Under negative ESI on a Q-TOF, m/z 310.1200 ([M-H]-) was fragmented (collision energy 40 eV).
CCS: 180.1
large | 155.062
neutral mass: 311.1270
formula: C17H17N3O3
smiles: O=C(O)C1CCCN(C(=O)c2cnc(-c3ccccc3)nc2)C1
